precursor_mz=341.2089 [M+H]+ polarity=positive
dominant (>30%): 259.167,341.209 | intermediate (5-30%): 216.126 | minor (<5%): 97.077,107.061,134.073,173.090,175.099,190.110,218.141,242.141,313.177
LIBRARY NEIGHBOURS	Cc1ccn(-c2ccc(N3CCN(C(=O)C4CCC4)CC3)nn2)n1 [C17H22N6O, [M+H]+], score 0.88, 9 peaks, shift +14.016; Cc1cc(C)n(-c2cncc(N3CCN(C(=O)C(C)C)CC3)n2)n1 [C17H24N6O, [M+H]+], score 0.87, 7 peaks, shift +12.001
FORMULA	C18H24N6O
SMILES	Cc1cc(C)n(-c2ccc(N3CCN(C(=O)C4CCC4)CC3)nn2)n1
NAME	3-(4-cyclobutanecarbonylpiperazin-1-yl)-6-(3,5-dimethyl-1H-pyrazol-1-yl)pyridazine
INSTRUMENT	Bruker timsTOF Pro 2
COLLISION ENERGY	stepped 20/40/60 eV
CCS	190.0
